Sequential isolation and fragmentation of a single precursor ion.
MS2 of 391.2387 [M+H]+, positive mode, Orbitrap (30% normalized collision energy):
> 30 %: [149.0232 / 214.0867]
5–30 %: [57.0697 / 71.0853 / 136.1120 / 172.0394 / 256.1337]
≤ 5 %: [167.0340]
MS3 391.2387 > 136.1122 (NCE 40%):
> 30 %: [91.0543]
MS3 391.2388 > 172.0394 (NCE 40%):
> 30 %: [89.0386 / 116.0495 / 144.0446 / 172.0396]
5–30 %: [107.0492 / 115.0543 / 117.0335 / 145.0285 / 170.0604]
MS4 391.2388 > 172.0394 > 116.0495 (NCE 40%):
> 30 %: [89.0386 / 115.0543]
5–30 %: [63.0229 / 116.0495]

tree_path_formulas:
C25H31N2O2+ -(C16H17NO2)-> C9H14N+
Candidate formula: C25H30N2O2
Best-matching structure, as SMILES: CC(C)c1cc(C=C(C#N)C(=O)NCCCc2ccccc2)cc(C(C)C)c1O
